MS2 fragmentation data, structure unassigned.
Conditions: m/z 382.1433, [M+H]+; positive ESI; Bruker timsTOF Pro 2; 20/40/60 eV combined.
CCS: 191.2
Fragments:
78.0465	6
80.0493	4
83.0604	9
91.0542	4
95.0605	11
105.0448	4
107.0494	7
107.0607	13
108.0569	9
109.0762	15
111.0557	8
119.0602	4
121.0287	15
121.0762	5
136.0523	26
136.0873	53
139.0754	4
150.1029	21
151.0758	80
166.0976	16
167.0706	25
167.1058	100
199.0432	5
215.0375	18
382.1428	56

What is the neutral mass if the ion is [M+H]+? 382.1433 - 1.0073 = 381.1360 Da.
111 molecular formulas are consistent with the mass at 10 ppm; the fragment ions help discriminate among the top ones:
C15H17F2N7O3 -0.2 ppm, 100%
C17H23N3O5S +0.5 ppm, 100%
C15H25F2N3O2S2 +1.0 ppm, 100%
C10H23N9O3S2 -1.3 ppm, 100%
C12H18F3N7O4 -3.2 ppm, 100%
Fragments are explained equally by C17H23N3O5S and C15H17F2N7O3; identified formula C17H23N3O5S (+0.5 ppm, RDBE 8).
Peak-by-peak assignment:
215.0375 C9H11O4S+, loss of C8H13N3O
166.0976 C8H12N3O+, loss of C9H12O4S
151.0758 C9H11O2+, loss of C8H13N3O3S
150.1029 C8H12N3+, loss of C9H12O5S
136.0873 C7H10N3+, loss of C10H14O5S
Fragment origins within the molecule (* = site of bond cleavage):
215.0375 *S(=O)(=O)c1cc(OC)c(OC)cc1C
166.0976 *N1CCOC(c2cnn(C)c2)C1
151.0758 *c1cc(OC)c(OC)cc1C
Record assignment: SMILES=COc1cc(C)c(S(=O)(=O)N2CCOC(c3cnn(C)c3)C2)cc1OC; formula=C17H23N3O5S
Mirror-image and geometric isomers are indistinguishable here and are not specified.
